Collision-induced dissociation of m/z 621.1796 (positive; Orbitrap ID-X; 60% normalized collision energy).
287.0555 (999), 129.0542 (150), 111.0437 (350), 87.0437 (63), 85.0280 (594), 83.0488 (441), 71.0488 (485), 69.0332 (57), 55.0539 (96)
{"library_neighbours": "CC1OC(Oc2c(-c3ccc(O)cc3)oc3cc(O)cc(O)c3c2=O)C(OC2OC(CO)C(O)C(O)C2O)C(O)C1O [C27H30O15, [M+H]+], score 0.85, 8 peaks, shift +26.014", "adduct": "[M+H]+", "candidate_formulas": "C32H22F2N8O4 (-1.4 ppm), C34H25FN4O7 (+2.6 ppm), C29H32O15 (-2.9 ppm), C29H30Cl2N10S (-4.7 ppm); 501 CHNOPSFCl formulas within 5 ppm", "formula": "C29H32O15", "rdbe": "14", "np_class": "Shikimates and Phenylpropanoids / Flavonoids / Flavonols", "smiles": "CC(=O)OC1C(O)C(C)OC(Oc2c(-c3ccc(O)cc3)oc3cc(OC4OC(C)C(O)C(O)C4O)cc(O)c3c2=O)C1O", "reported_from": "Psacalium megaphyllum"}
